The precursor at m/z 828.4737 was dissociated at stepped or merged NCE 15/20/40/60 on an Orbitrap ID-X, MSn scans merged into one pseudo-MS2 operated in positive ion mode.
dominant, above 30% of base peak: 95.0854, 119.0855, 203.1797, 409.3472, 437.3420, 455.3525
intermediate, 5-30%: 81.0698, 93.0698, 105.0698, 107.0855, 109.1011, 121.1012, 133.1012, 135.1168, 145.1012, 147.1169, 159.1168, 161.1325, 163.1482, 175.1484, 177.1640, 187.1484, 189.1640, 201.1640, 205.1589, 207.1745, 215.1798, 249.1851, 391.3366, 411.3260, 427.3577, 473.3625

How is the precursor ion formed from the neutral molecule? [M+NH4]+
Monoisotopic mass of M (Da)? 810.4402
Elemental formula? C42H66O15
Identify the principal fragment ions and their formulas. 455.3525 C30H47O3+; 437.3420 C30H45O2+; 409.3472 C29H45O+; 119.0855 C9H11+; 95.0854 C7H11+
Count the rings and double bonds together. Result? 10
Natural-product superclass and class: Terpenoids; Triterpenoids; Oleanane triterpenoids
SMILES: CC1(C)CCC2(C(=O)OC3OC(CO)C(O)C(O)C3O)CCC3(C)C(=CCC4C5(C)CC(O)C(OC6OC(C(=O)O)C(O)C(O)C6O)C(C)(C)C5CCC43C)C2C1
Where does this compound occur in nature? Galium rivale
